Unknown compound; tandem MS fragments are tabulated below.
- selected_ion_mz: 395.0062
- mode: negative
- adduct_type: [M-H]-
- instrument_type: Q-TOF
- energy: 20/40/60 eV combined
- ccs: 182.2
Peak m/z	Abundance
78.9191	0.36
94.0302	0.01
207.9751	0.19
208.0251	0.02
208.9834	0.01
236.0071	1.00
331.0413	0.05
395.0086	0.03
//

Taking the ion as [M-H]-, the neutral mass is 395.0062 + 1.0073 = 396.0135 Da.
Elemental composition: C16H17BrN2O3S, -2.1 ppm, RDBE 9.
Fragment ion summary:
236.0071 C11H11BrN-, loss of C5H5NO3S
207.9751 C9H7BrN-, loss of C7H9NO3S
78.9191 Br-, loss of C16H16N2O3S; bromide
Taken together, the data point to Cc1cc(CS(=O)(=O)N2CC3(CCC3)c3cc(Br)ccc32)no1 (C16H17BrN2O3S).
